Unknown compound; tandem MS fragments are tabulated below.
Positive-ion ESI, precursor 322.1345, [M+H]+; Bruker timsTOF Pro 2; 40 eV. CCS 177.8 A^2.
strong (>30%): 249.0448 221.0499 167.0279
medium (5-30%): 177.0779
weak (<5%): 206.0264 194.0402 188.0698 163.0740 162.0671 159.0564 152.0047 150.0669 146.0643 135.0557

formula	C14H19N5O2S
smiles	CC(C)N(C)C(=O)CSc1nncn1-c1ccc(OC)nc1
